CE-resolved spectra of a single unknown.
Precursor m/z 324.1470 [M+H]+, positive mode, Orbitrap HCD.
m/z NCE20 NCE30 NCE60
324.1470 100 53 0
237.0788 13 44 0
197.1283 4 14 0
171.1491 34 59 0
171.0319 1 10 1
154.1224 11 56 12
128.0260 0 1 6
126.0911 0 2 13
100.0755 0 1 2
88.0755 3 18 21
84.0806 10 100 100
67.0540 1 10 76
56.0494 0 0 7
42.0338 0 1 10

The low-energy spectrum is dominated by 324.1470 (C16H23ClN3O2+), the high-energy spectrum by 84.0806 (C5H10N+).
- Identify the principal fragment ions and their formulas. 237.0788 C12H14ClN2O+, 197.1283 C10H17N2O2+, 171.1491 C9H19N2O+, 171.0319 C7H8ClN2O+, 154.1224 C9H16NO+, 126.0911 C7H12NO+, 88.0755 C4H10NO+, 84.0806 C5H10N+
- Provide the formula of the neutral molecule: C16H22ClN3O2
- Propose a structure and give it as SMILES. O=C(NCC1(N2CCOCC2)CCC1)Nc1ccccc1Cl
